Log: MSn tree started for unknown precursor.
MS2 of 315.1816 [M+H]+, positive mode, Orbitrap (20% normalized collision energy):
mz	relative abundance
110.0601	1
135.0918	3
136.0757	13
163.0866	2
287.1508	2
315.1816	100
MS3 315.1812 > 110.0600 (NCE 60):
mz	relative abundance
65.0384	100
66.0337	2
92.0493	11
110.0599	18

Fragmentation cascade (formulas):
C17H23N4O2+ -(C11H15N3O)-> C6H8NO+
Question: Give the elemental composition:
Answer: C17H22N4O2
Question: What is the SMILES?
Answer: [nH]1c(C)nc2c1CC(C(=O)NCc1cccnc1OCC)CC2
